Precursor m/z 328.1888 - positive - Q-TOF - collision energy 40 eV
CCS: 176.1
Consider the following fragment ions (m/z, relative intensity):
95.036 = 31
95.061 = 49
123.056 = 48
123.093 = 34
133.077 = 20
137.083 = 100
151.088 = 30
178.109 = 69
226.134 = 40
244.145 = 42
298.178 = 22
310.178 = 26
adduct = [M+H]+
formula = C16H21N7O
smiles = CCCc1cc(NC2CCOC2c2ccnn2C)n2ncnc2n1
